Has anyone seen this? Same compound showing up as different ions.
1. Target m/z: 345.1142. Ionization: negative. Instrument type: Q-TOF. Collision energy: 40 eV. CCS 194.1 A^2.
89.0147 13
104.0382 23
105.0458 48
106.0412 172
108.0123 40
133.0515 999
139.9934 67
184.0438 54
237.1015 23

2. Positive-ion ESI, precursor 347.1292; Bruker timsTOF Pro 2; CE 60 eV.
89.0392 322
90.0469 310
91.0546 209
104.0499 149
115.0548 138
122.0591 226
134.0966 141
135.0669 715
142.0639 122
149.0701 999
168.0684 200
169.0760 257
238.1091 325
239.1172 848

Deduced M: 346.1215 from 345.1142 as [M-H]-, 346.1219 from 347.1292 as [M+H]+.
Question: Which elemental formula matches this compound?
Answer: C15H18N6O2S
Question: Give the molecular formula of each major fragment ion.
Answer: from the [M-H]- precursor, 184.0438 C8H10NO2S-; 133.0515 C6H5N4-; 108.0123 C2H6NO2S-
Question: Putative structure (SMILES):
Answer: Cc1nc2ccc(NCc3ccc(S(=O)(=O)N(C)C)cc3)nn2n1
